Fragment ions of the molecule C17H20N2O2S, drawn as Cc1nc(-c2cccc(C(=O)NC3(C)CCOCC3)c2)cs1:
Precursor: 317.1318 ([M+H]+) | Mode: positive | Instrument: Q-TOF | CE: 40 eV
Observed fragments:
81.0705 : 4%
91.0550 : 8%
135.0271 : 22%
174.0375 : 37%
176.0536 : 100%
178.0502 : 6%
202.0326 : 37%
219.0593 : 56%
CCS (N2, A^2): 177.3
